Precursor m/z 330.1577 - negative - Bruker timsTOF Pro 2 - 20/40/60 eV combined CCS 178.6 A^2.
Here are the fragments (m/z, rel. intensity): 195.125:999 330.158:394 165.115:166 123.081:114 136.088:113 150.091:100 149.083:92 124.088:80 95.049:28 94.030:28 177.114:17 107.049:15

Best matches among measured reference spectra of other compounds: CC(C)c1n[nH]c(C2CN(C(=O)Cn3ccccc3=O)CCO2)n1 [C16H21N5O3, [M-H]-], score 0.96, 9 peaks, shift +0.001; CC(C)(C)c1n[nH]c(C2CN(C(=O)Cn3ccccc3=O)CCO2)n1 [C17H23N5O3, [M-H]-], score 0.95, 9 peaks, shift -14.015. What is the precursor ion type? [M-H]-. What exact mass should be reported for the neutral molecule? 331.1644. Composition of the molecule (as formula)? C16H21N5O3. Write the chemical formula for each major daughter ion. 195.125 C9H15N4O-; 165.115 C8H13N4-; 136.088 C7H10N3-. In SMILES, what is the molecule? CCCc1n[nH]c(C2CN(C(=O)Cn3ccccc3=O)CCO2)n1. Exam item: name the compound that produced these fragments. 1-{2-oxo-2-[2-(3-propyl-1H-1,2,4-triazol-5-yl)morpholin-4-yl]ethyl}-1,2-dihydropyridin-2-one.
